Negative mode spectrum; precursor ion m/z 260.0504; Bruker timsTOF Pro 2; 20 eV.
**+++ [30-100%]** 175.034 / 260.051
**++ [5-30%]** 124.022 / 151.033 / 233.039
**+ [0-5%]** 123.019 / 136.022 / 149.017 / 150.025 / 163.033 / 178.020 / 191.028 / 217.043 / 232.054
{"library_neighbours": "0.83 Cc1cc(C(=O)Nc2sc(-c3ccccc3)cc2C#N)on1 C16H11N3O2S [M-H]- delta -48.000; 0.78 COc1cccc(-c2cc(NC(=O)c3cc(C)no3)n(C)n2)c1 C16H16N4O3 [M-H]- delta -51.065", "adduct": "[M-H]-", "candidate_formulas": "C12H8F5N (-0.1 ppm), C12H11N3O2S (+1.8 ppm), C14H12ClNO2 (+7.7 ppm); 32 CHNOPSFCl formulas within 10 ppm", "formula": "C12H11N3O2S", "precursor_ion": "C12H10N3O2S-", "fragments": "175.034 C9H7N2S-; 151.033 C7H7N2S-; 124.022 C6H6NS-", "smiles": "N#Cc1c(NC(=O)c2cc(C)no2)sc(C)c1C"}
